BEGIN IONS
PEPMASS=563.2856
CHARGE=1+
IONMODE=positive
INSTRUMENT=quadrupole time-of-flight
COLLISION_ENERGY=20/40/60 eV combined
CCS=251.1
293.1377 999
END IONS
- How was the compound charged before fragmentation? [2M+Na]+
- Candidate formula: C15H18N4O
